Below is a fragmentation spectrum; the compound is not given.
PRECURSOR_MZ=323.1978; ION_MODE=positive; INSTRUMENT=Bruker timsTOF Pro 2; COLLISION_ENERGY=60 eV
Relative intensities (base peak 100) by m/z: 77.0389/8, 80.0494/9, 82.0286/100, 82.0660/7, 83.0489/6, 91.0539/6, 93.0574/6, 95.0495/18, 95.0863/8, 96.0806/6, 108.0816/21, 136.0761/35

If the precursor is [M+H]+, then M = 323.1978 - 1.0073 = 322.1905 Da.
Searched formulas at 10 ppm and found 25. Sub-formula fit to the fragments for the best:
C10H26N8O2S +1.8 ppm, 79%
C15H23FN6O -3.8 ppm, 100%
C17H26N2O4 +3.9 ppm, 100%
C17H27ClN4 -5.9 ppm, 92%
C11H27N6O3P +7.1 ppm, 79%
Tied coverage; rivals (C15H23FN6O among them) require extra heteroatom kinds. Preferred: C17H26N2O4, +3.9 ppm, RDBE 6.
What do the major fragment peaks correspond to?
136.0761 C8H10NO+, loss of C9H17NO3
108.0816 C7H10N+, loss of C10H17NO4
95.0863 C7H11+, loss of C10H16N2O4
95.0495 C6H7O+, loss of C11H20N2O3
82.0286 C4H4NO+, loss of C13H23NO3
80.0494 C5H6N+, loss of C12H21NO4
77.0389 C6H5+, loss of C11H22N2O4
Portions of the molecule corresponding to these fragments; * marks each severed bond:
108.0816 *CC1(C)CN(*)CC1C
82.0286 *c1cc(C)no1
Assigned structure Cc1cc(C2(C(=O)N3CC(C)C(C)(CO)C3)CCOCC2)on1; molecular formula C17H26N2O4.
